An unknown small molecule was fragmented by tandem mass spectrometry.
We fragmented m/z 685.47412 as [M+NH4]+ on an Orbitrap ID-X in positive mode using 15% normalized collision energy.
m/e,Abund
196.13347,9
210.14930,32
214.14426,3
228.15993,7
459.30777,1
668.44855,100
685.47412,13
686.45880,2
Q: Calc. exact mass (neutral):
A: 667.4408
Q: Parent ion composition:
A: C35H65N4O9+
Q: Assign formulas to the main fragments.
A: 668.44855 C35H62N3O9+
Q: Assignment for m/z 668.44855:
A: C35H62N3O9+
Q: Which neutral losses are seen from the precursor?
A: H3N (ammonia from the adduct) to 668.44855
Q: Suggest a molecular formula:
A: C35H61N3O9
Q: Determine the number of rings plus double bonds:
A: 7
Q: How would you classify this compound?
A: Peptidomimetics / Depsipeptides
Q: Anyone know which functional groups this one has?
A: lactone, lactam
Q: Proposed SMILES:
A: CCC(C)C1C(=O)OC(C(C)C)C(=O)N(C)C(C(C)C)C(=O)OC(C(C)C)C(=O)N(C)C(C(C)C)C(=O)OC(CC(C)C)C(=O)N1C
